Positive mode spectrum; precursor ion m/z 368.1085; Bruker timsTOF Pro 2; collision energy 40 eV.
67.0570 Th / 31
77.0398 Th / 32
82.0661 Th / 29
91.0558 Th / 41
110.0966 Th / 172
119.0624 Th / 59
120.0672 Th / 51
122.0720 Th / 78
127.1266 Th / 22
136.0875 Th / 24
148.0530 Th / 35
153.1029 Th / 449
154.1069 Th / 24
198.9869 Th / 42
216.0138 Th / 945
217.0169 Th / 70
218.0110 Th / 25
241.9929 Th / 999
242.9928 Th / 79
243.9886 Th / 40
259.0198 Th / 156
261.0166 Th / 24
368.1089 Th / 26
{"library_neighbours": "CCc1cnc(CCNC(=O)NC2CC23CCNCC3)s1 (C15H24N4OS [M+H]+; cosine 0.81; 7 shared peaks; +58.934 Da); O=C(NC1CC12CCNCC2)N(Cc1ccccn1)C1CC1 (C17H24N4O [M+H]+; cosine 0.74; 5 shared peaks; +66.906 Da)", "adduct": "[M+H]+", "formula": "C15H22BrN5O", "precursor_ion": "C15H23BrN5O+", "smiles": "CN(C)c1cc(NC(=O)NC2CC3CCC(C2)N3)ncc1Br", "name": "3-{8-azabicyclo[3.2.1]octan-3-yl}-1-[5-bromo-4-(dimethylamino)pyridin-2-yl]urea"}
